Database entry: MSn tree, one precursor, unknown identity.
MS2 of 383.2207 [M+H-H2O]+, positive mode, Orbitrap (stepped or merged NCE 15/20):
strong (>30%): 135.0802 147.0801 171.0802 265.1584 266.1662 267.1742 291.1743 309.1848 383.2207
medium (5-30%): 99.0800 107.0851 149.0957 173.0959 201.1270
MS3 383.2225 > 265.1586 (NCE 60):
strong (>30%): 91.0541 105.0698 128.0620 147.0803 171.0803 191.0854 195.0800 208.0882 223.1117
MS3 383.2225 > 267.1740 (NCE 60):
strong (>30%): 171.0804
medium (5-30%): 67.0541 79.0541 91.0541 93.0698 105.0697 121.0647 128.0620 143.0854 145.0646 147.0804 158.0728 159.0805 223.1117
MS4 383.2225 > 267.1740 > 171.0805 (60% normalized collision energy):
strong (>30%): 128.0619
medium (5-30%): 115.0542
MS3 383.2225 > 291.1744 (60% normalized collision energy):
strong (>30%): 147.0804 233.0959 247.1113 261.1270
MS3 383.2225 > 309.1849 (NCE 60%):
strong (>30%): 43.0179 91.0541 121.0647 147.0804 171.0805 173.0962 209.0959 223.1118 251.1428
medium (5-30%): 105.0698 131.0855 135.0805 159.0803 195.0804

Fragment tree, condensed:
C24H31O4+ -(C5H10O3)-> C19H21O+
C24H31O4+ -(C5H8O3)-> C19H23O+ -(C7H12)-> C12H11O+
C24H31O4+ -(C3H8O3)-> C21H23O+
C24H31O4+ -(C3H6O2)-> C21H25O2+
Predicted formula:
C24H32O5
Which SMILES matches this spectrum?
CCC(=O)OC1(C(C)=O)CCC2C3CCC4=CC(=O)C=CC4(C)C3C(O)CC21C
Compound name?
deprodone propionate
